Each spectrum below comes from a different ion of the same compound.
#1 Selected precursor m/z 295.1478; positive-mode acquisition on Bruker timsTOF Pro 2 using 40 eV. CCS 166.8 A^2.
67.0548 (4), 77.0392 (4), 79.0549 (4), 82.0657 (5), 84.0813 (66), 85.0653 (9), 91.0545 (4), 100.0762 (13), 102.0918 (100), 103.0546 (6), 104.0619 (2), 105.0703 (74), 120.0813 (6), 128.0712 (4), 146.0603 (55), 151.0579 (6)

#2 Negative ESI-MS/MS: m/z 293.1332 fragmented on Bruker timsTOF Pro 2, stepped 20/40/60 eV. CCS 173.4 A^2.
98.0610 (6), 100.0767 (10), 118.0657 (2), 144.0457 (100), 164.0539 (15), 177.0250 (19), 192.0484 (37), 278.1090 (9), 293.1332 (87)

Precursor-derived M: 294.1405 from 295.1478 as [M+H]+, 294.1405 from 293.1332 as [M-H]-.
Best-fit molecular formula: C15H22N2O2S
Which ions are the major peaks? from the [M+H]+ precursor, 146.0603 C9H8NO+; 105.0703 C8H9+; 102.0918 C5H12NO+; 100.0762 C5H10NO+; 84.0813 C5H10N+
SMILES: CSCc1cccc(CNC(=O)N2CCCC2CO)c1
